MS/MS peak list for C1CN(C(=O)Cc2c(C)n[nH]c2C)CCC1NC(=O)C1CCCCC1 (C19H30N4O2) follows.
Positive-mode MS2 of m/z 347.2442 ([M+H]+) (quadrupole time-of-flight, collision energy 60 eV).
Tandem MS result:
# above 30% of base peak
109.077 [C6H9N2+]
# 5-30%
137.072 [C7H9N2O+] 84.082 [C5H10N+] 83.087 [C6H11+]
Collision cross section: 189.7
